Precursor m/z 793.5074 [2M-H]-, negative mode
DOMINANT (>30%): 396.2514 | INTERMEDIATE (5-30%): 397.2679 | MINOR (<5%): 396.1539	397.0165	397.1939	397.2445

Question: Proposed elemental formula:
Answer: C21H31N7O
Question: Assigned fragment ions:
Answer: 396.2514 C21H30N7O-
Question: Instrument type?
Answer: Bruker timsTOF Pro 2
Question: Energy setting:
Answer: 40 eV
Question: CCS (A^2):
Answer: 282.4
